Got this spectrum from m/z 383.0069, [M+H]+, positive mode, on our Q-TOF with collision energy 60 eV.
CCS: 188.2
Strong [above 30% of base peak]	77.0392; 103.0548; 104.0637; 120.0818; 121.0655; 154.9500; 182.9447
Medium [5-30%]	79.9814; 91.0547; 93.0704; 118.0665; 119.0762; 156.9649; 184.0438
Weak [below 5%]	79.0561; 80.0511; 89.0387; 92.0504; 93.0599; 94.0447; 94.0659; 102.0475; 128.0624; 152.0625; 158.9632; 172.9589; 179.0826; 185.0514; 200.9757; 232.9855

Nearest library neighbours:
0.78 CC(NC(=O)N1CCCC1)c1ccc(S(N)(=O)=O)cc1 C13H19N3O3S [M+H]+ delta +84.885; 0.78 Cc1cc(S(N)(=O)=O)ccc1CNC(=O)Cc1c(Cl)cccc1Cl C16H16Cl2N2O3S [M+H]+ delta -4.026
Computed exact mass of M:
381.9987
Write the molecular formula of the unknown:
C15H15BrN2O3S
Ion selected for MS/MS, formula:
C15H16BrN2O3S+
Identify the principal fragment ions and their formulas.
182.9447 C7H4BrO+, 154.9500 C6H4Br+, 120.0818 C8H10N+, 104.0637 C8H8+, 103.0548 C8H7+
Write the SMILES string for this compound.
CC(NC(=O)c1cccc(Br)c1)c1ccc(S(N)(=O)=O)cc1
